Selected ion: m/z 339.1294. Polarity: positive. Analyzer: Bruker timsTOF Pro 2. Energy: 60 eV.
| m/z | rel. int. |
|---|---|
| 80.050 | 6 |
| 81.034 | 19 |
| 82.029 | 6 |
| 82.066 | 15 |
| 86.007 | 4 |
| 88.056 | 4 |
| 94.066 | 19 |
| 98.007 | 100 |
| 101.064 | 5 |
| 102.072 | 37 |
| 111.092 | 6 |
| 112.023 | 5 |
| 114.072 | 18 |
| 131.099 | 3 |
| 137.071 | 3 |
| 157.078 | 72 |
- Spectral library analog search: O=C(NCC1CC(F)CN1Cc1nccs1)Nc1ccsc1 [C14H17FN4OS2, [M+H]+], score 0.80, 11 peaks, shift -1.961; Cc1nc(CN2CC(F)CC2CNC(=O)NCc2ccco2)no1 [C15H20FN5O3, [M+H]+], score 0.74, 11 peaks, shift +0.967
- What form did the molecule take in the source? [M+H]+
- Top-ranked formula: C15H19FN4O2S
- Formula, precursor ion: C15H20FN4O2S+
- In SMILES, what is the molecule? O=C(NCc1ccoc1)NCC1CC(F)CN1Cc1nccs1
